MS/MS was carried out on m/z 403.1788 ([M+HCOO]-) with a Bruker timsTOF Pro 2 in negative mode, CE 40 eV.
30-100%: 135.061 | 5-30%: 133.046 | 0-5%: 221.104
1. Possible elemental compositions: C19H23FN4O2 (+0.3 ppm), C11H25ClF2N8O (-0.5 ppm), C14H32ClN2O4P (+5.0 ppm), C17H22F4N4 (+7.1 ppm), C19H28F2O2S (+7.8 ppm); 58 CHNOPSFCl formulas within 10 ppm
2. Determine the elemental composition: C19H23FN4O2
3. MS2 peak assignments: 221.104 C10H13N4O2-, 135.061 C9H8F-, 133.046 C9H6F-
4. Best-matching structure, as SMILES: Cn1cnnc1C1CC(O)C(CNC(=O)CC=Cc2ccc(F)cc2)C1
